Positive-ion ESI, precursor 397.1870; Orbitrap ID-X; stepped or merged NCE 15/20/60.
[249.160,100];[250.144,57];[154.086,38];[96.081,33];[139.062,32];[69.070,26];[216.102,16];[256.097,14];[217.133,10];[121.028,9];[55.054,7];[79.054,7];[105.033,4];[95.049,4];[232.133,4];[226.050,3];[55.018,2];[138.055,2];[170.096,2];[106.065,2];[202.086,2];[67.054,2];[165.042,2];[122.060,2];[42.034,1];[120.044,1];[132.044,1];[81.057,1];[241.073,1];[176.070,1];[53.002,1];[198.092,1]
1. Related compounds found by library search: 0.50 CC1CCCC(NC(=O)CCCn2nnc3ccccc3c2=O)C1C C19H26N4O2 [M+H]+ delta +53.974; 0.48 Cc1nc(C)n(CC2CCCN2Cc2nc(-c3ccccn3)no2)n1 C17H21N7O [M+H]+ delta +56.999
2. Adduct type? [M+H]+
3. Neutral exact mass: 396.1798
4. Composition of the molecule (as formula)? C21H24N4O4
5. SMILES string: COc1ccc(OC)c(NC(=O)CCCCCn2nnc3ccccc3c2=O)c1
